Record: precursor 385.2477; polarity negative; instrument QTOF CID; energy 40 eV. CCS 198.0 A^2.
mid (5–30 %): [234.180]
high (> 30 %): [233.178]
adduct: [M-H]-
formula: C19H30N8O
fragments: 233.178 C13H21N4-
groups: urea; piperidine
smiles: C(C)(NC(=O)N1CCCC(c2n[nH]c(C3CCCCC3)n2)C1)c1nncn1C
